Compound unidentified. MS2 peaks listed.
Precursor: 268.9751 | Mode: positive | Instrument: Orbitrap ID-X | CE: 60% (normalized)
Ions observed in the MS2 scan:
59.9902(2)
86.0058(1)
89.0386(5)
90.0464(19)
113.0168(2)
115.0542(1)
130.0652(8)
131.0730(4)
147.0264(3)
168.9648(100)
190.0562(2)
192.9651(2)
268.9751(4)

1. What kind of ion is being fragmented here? [M+H]+
2. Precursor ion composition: C10H10BrN2S+
3. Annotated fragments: 168.9648 C7H6Br+; 90.0464 C7H6+; 89.0386 C7H5+
4. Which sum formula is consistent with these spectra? C10H9BrN2S
5. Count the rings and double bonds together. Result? 7
6. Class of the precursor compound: Thiazoles
7. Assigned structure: Nc1ncc(Cc2ccc(Br)cc2)s1
